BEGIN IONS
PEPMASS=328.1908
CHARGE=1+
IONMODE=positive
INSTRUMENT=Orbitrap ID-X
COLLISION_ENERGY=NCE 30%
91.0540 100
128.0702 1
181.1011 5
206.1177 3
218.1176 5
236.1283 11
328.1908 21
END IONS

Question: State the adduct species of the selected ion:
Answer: [M+H]+
Question: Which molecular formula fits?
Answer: C20H25NO3
Question: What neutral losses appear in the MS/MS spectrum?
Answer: C7H8 (toluene) to 236.1283
Question: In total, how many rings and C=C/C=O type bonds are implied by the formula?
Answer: 9
Question: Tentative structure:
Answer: OCC1CN(Cc2ccccc2)CC(COCc2ccccc2)O1
